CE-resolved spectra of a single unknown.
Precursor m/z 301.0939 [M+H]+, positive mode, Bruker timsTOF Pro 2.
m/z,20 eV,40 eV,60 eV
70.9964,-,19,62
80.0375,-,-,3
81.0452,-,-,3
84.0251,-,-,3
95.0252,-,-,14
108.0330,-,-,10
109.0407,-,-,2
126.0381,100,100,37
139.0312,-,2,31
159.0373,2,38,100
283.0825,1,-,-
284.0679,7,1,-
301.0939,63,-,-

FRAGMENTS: 159.0373 C6H5F2N2O+; 139.0312 C6H4FN2O+; 108.0330 C5H4N2O+; 95.0252 C4H3N2O+
FORMULA: C12H14F2N4OS
SMILES: CCc1nc(CNC(=O)c2ccn(CC(F)F)n2)cs1
